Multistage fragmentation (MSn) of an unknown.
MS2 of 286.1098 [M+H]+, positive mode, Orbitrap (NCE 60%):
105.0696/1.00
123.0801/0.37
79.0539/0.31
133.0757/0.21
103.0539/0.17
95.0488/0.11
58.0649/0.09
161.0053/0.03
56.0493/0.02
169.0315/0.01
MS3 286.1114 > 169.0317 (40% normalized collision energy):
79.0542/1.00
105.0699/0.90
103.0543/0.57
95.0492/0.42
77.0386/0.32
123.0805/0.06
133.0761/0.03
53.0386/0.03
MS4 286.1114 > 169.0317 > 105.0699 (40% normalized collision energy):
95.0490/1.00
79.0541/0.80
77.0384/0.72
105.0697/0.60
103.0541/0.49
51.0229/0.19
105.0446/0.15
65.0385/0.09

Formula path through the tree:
C13H20NO4S+ -(C5H11NO2)-> C8H9O2S+ -(O2S)-> C8H9+
1. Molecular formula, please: C13H19NO4S
2. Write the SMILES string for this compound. CCN(CCC(=O)O)S(=O)(=O)c1ccc(C)c(C)c1
